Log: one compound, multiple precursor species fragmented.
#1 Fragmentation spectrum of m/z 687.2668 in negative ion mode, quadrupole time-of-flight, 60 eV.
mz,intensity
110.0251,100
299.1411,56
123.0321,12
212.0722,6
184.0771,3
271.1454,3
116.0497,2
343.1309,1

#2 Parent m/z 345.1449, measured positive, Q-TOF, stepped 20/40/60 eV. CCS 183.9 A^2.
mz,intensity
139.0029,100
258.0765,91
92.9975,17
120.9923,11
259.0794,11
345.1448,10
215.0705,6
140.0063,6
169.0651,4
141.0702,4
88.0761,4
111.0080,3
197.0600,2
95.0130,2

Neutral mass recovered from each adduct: 344.1370 from 687.2668 as [2M-H]-, 344.1376 from 345.1449 as [M+H]+.
- Formula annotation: C18H20N2O5
- Assign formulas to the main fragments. from the [M+H]+ precursor, 258.0765 C14H12NO4+; 141.0702 C11H9+; 139.0029 C6H3O4+; 120.9923 C6HO3+; 92.9975 C5HO2+
- SMILES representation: C1CN(C(CNC(=O)c2cc(C(=O)O)co2)c2ccccc2)CCO1
